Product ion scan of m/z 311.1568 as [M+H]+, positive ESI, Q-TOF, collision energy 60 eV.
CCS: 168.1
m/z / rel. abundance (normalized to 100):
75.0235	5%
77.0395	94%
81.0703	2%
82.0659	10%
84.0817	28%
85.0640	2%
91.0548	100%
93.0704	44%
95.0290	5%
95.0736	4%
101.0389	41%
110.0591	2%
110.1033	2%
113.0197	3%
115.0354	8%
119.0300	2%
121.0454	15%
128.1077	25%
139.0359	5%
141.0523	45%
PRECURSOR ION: C16H21F2N2O2+
DIAGNOSTIC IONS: 84.0817 = tetrahydropyridinium (piperidine type)
FORMULA: C16H20F2N2O2
SMILES: O=C(NCCc1ccc(F)c(F)c1)N1C2CCC1CC(O)C2
NAME: N-[2-(3,4-difluorophenyl)ethyl]-3-hydroxy-8-azabicyclo[3.2.1]octane-8-carboxamide
